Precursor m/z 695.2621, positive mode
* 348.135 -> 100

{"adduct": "[2M+H]+", "neutral_mass": "347.1270", "formula": "C20H17N3O3", "precursor_ion": "C40H35N6O6+", "fragments": "348.135 C20H18N3O3+", "instrument": "Bruker timsTOF Pro 2", "collision_energy": "40 eV", "ccs": "254.8"}
